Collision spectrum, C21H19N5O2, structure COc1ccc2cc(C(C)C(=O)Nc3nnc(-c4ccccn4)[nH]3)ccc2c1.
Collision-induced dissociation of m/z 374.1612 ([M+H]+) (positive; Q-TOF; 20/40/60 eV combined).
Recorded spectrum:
+++ (above 30% of base peak) | 162.0778; 170.0729; 185.0966; 374.1623
++ (5-30%) | 107.0605; 142.0777; 153.0700; 154.0777; 155.0851; 169.0652; 188.0570
+ (below 5%) | 105.0449
